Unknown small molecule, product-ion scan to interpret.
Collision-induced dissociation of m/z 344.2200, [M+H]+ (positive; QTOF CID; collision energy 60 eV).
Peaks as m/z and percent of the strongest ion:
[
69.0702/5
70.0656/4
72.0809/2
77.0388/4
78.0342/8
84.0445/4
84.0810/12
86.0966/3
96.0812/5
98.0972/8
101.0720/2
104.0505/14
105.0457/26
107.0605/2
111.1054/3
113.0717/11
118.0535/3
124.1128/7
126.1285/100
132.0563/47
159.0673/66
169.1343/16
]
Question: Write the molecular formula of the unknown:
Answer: C17H25N7O
Question: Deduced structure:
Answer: CC(CN1CCCCC1)NC(=O)NCc1cccnc1-n1cncn1
Question: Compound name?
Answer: 3-[1-(piperidin-1-yl)propan-2-yl]-1-{[2-(1H-1,2,4-triazol-1-yl)pyridin-3-yl]methyl}urea
